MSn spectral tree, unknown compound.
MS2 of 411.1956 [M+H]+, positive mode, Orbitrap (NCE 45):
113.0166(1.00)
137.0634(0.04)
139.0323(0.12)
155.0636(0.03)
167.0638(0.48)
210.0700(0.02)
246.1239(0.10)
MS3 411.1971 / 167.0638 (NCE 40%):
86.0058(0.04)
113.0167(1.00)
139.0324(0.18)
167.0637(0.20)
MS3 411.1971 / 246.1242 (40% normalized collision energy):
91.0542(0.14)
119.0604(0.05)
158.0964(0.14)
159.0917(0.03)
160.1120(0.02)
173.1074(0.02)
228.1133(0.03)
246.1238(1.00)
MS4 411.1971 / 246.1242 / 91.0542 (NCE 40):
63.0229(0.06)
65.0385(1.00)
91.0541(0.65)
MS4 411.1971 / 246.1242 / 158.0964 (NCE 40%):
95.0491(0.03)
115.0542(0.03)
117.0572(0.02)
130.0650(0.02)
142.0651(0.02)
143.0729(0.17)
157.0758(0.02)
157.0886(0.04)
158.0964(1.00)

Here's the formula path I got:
C21H27N6OS+, minus C13H16N4O gives C8H11N2S+
formula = C21H26N6OS
smiles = Cc1nc(C(=O)NC2CCN(c3nccs3)CC2)nn1-c1ccccc1C(C)C
